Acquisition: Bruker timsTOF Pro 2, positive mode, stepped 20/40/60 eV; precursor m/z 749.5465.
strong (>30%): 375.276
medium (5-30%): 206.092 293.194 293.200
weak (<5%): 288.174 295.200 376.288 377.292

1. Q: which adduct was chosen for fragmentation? [2M+H]+
2. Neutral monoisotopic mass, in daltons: 374.2682
3. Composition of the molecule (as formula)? C21H34N4O2
4. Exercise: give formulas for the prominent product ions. 375.276 C21H35N4O2+; 206.092 C10H12N3O2+
5. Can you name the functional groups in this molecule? amide; piperidine
6. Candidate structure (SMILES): CC(C)C(C)NC(=O)C1CCN(c2cncc(OCC3CCCC3)n2)CC1
7. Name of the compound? 1-[6-(cyclopentylmethoxy)pyrazin-2-yl]-N-(3-methylbutan-2-yl)piperidine-4-carboxamide
